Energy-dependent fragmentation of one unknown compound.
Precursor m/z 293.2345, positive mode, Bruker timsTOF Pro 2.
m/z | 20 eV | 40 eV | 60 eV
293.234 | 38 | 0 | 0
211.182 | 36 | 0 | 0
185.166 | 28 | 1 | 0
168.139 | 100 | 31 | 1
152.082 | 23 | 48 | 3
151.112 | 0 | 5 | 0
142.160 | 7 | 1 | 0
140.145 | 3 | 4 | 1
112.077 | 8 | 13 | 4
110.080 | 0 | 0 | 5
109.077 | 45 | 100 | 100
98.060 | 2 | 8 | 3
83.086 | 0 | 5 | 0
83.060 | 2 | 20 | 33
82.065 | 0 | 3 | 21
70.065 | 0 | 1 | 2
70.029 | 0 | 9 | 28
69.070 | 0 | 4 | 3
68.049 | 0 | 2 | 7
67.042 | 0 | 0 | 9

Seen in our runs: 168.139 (C10H18NO+) tops the low-energy scan, 109.077 (C6H9N2+) tops the high-energy scan.
{"adduct": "[M+H]+", "formula": "C16H28N4O", "smiles": "CC(C)CC1CCCCN1C(=O)NC(C)c1cnn(C)c1"}
